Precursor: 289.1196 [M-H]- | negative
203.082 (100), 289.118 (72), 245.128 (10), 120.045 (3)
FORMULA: C15H18N2O4
RDBE: 8
SMILES: CC(C)N1CCC(NC(=O)c2cccc(C(=O)O)c2)C1=O
INSTRUMENT: Bruker timsTOF Pro 2
COLLISION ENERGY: stepped 20/40/60 eV
CCS: 178.8
